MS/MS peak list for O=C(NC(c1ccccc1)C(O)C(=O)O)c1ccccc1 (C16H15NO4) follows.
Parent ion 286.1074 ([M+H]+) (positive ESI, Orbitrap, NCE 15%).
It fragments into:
major (over 30%) at m/z 105.033 122.060.
moderate (5 to 30%) at m/z 91.054 136.076 240.103 286.109.
minor (up to 5%) at m/z 106.065 118.065 119.049 210.092.
